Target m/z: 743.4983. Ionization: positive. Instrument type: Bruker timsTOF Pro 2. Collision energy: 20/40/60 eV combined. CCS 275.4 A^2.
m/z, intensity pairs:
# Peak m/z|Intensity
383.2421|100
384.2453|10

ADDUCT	[2M+Na]+
FORMULA	C20H32N4O2
FRAGMENTS	383.2421 C20H32N4NaO2+
